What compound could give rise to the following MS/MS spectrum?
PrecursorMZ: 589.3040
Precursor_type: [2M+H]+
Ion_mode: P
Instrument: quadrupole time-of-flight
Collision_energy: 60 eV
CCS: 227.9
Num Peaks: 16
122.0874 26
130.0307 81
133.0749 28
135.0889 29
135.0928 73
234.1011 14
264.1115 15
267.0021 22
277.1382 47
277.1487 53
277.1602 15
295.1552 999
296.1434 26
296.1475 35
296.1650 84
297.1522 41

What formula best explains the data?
C17H18N4O
Give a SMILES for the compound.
CN(CC1CCn2ccnc2C1)C(=O)c1cccc(C#N)c1
